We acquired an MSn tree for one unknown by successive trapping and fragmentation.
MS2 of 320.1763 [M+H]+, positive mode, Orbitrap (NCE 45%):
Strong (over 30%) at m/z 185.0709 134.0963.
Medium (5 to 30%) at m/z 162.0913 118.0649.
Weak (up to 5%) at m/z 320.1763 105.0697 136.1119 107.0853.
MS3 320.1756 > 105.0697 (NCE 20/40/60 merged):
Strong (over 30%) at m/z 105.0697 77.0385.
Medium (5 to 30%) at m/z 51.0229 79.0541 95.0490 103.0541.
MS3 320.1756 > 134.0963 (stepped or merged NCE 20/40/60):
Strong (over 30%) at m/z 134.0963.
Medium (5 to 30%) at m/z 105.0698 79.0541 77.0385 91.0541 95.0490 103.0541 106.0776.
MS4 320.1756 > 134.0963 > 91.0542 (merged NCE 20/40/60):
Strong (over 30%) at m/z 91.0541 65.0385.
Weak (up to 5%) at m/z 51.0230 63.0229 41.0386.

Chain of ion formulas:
C20H22N3O+ -(C12H13N3O)-> C8H9+
C20H22N3O+ -(C11H10N2O)-> C9H12N+ -(C2H5N)-> C7H7+
formula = C20H21N3O
smiles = Cc1ccc(N(C)C(=O)c2cnn(-c3ccccc3)c2C)c(C)c1
